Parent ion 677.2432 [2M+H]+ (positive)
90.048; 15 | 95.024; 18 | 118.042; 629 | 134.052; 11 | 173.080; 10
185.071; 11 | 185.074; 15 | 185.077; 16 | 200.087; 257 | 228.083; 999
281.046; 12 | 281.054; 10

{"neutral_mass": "338.1179", "formula": "C18H15FN4O2", "groups": "amide; benzene ring; pyrazole; aryl fluoride", "name": "N-({4-[(4-fluorophenyl)carbamoyl]phenyl}methyl)-1H-pyrazole-3-carboxamide", "smiles": "c1cc(C(=O)Nc2ccc(F)cc2)ccc1CNC(=O)c1cc[nH]n1", "instrument": "Bruker timsTOF Pro 2", "collision_energy": "60 eV", "ccs": "250.6"}
